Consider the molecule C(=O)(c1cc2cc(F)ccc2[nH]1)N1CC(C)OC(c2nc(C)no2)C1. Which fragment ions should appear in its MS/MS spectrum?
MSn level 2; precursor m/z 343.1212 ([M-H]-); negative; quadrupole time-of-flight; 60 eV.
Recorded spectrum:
mz | I(rel) [%]
--- | ---
114.0350 | 14
133.0332 | 26
134.0413 | 100
159.0367 | 31
Collision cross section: 185.8
